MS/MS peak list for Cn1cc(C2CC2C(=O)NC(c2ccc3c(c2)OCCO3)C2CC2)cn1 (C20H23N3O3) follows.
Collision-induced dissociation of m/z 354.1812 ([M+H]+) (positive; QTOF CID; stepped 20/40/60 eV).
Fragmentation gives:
(354.182;100) "C20H24N3O3+",
(189.092;56) "C12H13O2+",
(174.068;17) "C9H8N3O+",
(166.098;4) "C8H12N3O+",
(149.071;3) "C8H9N2O+",
(149.061;7) "C9H9O2+",
(145.065;13) "C10H9O+",
(133.066;7) "C9H9O+",
(127.055;3) "C10H7+",
(121.076;9) "C7H9N2+",
(118.043;8),
(117.070;12) "C9H9+",
(115.055;10) "C9H7+",
(105.071;4) "C8H9+",
(94.067;3) "C6H8N+",
(91.055;4) "C7H7+"
